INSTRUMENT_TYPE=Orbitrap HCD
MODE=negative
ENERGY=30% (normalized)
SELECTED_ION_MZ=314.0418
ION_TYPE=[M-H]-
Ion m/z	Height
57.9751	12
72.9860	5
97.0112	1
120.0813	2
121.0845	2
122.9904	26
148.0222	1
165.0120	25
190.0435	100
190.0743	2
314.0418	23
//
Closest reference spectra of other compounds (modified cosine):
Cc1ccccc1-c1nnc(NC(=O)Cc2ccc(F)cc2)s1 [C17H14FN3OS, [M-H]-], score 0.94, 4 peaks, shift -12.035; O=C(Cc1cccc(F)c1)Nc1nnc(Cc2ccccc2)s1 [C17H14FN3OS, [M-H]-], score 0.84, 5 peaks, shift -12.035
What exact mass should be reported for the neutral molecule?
315.0500
Based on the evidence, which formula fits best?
C15H13N3OS2
Annotate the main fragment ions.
190.0435 C9H8N3S-, 122.9904 C6H3OS-
Please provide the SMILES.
O=C(Cc1cccs1)Nc1nnc(Cc2ccccc2)s1
